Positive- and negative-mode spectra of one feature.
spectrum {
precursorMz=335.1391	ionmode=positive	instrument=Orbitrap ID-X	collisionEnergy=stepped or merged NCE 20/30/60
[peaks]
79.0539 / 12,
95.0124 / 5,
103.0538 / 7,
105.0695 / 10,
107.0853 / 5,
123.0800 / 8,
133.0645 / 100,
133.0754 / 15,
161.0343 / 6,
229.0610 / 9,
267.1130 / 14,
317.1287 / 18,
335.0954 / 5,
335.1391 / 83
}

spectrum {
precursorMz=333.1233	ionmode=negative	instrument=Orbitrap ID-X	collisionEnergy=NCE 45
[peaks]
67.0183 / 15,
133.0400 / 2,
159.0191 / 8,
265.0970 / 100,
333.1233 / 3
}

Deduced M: 334.1318 from 335.1391 as [M+H]+; 334.1306 from 333.1233 as [M-H]-.
{"formula": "C20H18N2O3", "fragments": "from the [M-H]- precursor, 265.0970 C16H13N2O2-; 159.0191 C8H3N2O2-; 67.0183 C4H3O-", "smiles": "c1(C(=O)Nc2cccc(NC(=O)c3ccc(CC)cc3)c2)ccco1"}
